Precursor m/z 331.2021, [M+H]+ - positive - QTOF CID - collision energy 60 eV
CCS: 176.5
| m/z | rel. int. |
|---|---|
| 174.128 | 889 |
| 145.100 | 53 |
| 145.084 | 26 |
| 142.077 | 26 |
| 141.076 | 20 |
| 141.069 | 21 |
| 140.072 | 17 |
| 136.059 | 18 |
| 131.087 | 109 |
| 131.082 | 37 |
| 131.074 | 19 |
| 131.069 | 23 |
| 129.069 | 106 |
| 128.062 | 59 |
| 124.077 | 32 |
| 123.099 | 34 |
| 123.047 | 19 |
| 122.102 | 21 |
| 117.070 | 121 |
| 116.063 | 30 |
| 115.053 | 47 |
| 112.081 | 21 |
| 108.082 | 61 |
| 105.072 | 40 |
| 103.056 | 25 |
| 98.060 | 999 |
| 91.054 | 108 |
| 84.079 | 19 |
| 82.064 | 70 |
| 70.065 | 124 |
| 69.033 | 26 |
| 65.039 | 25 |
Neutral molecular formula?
C19H26N2O3
Which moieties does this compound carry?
amide, lactam, alcohol, benzene ring, piperidine
Predicted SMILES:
C1CC(c2ccccc2CO)CCN1C(=O)CC1CCCC(=O)N1
